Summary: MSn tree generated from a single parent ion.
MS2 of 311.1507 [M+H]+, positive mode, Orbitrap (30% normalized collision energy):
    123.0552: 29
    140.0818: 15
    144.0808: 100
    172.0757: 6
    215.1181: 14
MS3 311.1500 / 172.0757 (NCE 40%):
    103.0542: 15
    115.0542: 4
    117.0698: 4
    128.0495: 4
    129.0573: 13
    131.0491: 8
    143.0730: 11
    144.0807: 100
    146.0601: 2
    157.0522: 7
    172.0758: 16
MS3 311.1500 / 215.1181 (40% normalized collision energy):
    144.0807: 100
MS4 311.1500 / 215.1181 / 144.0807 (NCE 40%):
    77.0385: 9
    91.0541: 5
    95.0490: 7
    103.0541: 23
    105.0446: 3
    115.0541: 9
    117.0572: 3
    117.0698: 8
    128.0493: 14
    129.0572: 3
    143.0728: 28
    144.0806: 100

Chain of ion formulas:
C17H19N4O2+, minus C6H9N3O gives C11H10NO+
C17H19N4O2+, minus C4H4N2O gives C13H15N2O+, minus C3H5NO gives C10H10N+
- From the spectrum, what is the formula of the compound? C17H18N4O2
- Canonical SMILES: Cn1cc(CC(=O)NCCn2ncccc2=O)c2ccccc21
